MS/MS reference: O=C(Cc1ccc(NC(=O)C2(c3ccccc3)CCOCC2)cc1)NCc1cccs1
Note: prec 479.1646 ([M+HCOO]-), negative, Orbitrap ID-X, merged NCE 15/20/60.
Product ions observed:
mass/charge | Intensity | Annotation
--- | --- | ---
132.044 | 307 | C8H6NO-
159.080 | 23 | C11H11O-
271.053 | 75 | 
433.157 | 1000 | C25H25N2O3S-
